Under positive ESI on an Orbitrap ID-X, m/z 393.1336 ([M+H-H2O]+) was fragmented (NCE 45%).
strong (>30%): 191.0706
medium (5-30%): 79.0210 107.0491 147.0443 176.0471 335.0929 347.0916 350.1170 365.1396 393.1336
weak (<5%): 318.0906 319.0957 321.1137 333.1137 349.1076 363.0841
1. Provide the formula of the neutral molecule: C23H22O7
2. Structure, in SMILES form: COc1cc2c(cc1OC)C1(O)C(=O)c3ccc4c(c3OC1CO2)C1C(O4)C1(C)C
3. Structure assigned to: Sarcolobine
